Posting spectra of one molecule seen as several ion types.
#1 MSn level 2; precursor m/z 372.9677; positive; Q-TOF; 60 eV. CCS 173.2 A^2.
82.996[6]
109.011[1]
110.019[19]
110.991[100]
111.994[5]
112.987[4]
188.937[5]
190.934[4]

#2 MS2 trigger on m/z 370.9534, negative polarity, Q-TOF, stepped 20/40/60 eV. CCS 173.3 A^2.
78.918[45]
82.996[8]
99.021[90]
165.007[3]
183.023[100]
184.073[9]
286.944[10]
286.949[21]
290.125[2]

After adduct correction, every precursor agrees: 371.9604 from 372.9677 as [M+H]+, 371.9607 from 370.9534 as [M-H]-.
Chemical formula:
C13H13BrN2O2S2
Annotated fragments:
from the [M-H]- precursor, 286.949 C9H8BrN2O2S-, 183.023 C7H7N2O2S-, 99.021 C3H3N2O2-, 82.996 C4H3S-, 78.918 Br-
Proper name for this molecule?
N-[2-(5-bromothiophen-2-yl)ethyl]-2-[(thiophen-2-yl)formamido]acetamide
Q: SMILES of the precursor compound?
c1cc(CCNC(=O)CNC(=O)c2cccs2)sc1Br
